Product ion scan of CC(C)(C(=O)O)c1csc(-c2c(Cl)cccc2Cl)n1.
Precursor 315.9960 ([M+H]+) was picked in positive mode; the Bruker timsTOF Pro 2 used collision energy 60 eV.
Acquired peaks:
strong (>30%): 65.039 84.003 97.011 171.972
medium (5-30%): 70.995 99.027 100.019 135.995 164.001 188.934 190.041 269.990 [C12H10Cl2NS+]
weak (<5%): 124.021 [C6H6NS+] 158.977 234.013 [C12H9ClNS+]
